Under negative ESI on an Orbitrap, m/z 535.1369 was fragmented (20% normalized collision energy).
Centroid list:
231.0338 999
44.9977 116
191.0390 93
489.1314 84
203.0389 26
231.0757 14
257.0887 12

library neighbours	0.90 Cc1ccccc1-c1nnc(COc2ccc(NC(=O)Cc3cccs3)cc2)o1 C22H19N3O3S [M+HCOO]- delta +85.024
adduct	[M+HCOO]-
formula	C25H20F2N6OS
fragments	489.1314 C25H19F2N6OS-
smiles	Cn1c(SCC(=O)N2N=C(c3ccc(F)cc3)CC2c2ccc(F)cc2)nnc1-c1ccncc1
